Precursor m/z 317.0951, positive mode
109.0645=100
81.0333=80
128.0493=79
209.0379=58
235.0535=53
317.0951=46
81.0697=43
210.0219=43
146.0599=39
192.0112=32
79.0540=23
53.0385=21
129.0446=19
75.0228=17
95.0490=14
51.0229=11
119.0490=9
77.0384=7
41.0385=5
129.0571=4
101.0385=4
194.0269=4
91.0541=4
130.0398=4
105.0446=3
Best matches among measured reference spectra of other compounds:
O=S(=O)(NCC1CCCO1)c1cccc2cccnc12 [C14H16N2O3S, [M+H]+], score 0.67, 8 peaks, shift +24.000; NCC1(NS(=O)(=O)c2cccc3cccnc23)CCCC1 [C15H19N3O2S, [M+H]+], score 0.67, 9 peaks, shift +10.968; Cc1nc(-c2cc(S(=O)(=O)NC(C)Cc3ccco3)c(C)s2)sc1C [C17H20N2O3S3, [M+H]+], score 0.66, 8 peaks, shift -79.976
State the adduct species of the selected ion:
[M+H]+
Predicted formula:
C16H16N2O3S
Fragmentation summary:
235.0535 C11H11N2O2S+; 209.0379 C9H9N2O2S+; 192.0112 C9H6NO2S+; 128.0493 C9H6N+; 109.0645 C7H9O+; 81.0697 C6H9+; 81.0333 C5H5O+; 79.0540 C6H7+
Structure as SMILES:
CC(Cc1ccoc1)NS(=O)(=O)c1cccc2cccnc12
Instrument:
Orbitrap ID-X, MSn scans merged into one pseudo-MS2
Energy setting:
merged NCE 20/30/40/60
